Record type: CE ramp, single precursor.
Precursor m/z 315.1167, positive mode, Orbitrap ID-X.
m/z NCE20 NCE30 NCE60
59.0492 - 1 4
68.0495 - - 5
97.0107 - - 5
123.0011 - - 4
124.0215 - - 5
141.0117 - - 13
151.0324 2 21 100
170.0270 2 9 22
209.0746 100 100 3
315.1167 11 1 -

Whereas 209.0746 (C10H13N2OS+) is the most intense fragment under gentle conditions, 151.0324 (C7H7N2S+) prevails under harsh ones.
Q: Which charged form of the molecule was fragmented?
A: [M+H]+
Q: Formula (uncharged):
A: C17H18N2O2S
Q: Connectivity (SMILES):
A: CC1COc2ccccc2CN1C(=O)c1csc(C2CC2)n1
Q: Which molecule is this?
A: 4-(2-cyclopropyl-1,3-thiazole-4-carbonyl)-3-methyl-2,3,4,5-tetrahydro-1,4-benzoxazepine
